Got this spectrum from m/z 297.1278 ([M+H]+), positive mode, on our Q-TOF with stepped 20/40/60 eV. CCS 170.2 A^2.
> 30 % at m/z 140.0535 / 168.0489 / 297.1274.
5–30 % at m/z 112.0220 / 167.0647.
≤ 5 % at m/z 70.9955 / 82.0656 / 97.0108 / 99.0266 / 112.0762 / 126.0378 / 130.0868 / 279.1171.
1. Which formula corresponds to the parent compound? C14H20N2O3S
2. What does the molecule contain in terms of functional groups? carboxylic acid, amide, thiazole
3. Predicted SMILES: Cc1nc(CCCC(=O)NC2CCC(C(=O)O)C2)cs1
